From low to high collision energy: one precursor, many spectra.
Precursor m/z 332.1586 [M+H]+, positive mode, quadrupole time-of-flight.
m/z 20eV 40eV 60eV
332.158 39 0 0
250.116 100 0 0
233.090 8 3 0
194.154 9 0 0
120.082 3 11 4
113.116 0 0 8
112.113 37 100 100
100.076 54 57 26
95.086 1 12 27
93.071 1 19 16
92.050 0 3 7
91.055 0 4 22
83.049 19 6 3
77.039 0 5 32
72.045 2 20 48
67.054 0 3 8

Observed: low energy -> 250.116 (C10H15F3N3O+) base peak; high energy -> 112.113 (C7H14N+) base peak.
Formula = C15H20F3N3O2
Smiles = O=C(NC1(c2noc(C(F)(F)F)n2)CCCCCC1)C1CCC1
